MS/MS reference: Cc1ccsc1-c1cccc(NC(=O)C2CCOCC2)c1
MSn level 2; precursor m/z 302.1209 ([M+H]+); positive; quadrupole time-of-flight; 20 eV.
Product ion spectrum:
67.055 11 C5H7+
85.065 100 C5H9O+
113.060 39 C6H9O2+
190.069 59 C11H12NS+
284.110 9 C17H18NOS+
302.121 43 C17H20NO2S+
CCS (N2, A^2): 177.7
